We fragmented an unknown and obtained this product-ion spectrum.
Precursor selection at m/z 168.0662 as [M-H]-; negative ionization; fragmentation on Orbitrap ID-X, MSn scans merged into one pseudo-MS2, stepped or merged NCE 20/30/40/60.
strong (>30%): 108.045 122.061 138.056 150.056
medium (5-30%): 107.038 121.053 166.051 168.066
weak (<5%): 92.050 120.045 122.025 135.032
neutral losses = H2O (water) to 150.056; CH2O (formaldehyde) to 138.056
formula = C8H11NO3
smiles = Cc1ncc(CO)c(CO)c1O
name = pyridoxine
